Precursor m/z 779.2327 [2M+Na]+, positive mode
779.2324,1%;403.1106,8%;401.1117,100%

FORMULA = C19H20F2N2O2S
INSTRUMENT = Bruker timsTOF Pro 2
COLLISION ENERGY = 20 eV
CCS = 268.8
